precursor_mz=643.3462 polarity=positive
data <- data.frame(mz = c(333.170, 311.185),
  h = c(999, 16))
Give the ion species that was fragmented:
[2M+Na]+
Formula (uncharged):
C18H22N4O
Assign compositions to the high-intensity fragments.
333.170 C18H22N4NaO+
Instrument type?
Bruker timsTOF Pro 2
Which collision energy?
20/40/60 eV combined
CCS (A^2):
295.3
